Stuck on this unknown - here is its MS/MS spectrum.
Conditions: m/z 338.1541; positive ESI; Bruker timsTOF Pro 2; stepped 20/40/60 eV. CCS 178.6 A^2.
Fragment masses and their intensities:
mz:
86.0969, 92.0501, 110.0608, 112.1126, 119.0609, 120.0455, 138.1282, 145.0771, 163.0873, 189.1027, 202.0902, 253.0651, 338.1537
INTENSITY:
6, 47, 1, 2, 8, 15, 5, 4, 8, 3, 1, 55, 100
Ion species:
[M+H]+
Determine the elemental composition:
C16H23N3O3S
What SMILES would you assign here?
Cc1cccc(C(=O)NC2CS(=O)(=O)CC2N2CCCCC2)n1
Give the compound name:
N-[1,1-dioxo-4-(piperidin-1-yl)-1lambda6-thiolan-3-yl]-6-methylpyridine-2-carboxamide
